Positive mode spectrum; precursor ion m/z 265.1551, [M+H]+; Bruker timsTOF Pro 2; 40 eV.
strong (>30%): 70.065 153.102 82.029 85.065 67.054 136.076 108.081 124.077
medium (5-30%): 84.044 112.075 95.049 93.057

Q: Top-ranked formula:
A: C14H20N2O3
Q: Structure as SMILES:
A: Cc1cc(C2CCCN2C(=O)C2CCCOC2)on1
